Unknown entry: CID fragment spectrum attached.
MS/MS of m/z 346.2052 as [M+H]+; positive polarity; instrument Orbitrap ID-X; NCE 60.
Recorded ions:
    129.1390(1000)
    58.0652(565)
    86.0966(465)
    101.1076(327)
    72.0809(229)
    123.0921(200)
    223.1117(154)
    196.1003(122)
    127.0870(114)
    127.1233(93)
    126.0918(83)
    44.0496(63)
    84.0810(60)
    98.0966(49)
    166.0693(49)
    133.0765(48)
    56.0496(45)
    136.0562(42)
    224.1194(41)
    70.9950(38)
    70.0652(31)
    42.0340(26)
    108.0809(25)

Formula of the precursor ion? C18H25FN5O+. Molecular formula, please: C18H24FN5O. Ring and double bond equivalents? 9. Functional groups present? tertiary amine, urea, benzene ring, pyrazole, aryl fluoride. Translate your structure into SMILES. CCN1CCCN(C(=O)Nc2cnn(-c3ccccc3F)c2C)CC1.
